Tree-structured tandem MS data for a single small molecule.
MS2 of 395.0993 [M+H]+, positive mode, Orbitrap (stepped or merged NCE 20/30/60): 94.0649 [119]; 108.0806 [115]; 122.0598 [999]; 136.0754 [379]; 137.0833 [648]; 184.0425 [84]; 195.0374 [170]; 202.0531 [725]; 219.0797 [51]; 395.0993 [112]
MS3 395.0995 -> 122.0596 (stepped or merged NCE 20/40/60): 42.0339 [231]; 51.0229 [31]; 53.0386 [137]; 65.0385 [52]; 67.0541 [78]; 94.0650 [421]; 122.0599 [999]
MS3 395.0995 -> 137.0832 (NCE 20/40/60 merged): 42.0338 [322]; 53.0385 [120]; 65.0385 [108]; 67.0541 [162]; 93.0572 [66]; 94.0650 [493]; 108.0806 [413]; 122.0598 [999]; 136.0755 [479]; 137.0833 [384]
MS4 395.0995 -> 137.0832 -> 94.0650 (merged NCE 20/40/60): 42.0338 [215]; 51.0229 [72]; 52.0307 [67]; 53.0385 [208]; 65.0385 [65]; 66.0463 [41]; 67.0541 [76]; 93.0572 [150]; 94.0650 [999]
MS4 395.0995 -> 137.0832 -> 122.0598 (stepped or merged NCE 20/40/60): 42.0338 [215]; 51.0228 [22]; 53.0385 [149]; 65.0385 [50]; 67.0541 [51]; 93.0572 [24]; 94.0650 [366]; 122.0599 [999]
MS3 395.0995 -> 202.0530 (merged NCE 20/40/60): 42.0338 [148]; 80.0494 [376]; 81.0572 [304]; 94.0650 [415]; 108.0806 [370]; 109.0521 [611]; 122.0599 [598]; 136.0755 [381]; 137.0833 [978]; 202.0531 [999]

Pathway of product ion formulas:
C14H18F3N4O4S+ -(C7H10F3N3O3S)-> C7H8NO+
C14H18F3N4O4S+ -(C6H6F3N3O)-> C8H12NO3S+
1. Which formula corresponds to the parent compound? C14H17F3N4O4S
2. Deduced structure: CNC(=O)C1CCS(=O)(=O)C12CN(C(=O)c1n[nH]c(C(F)(F)F)c1C)C2
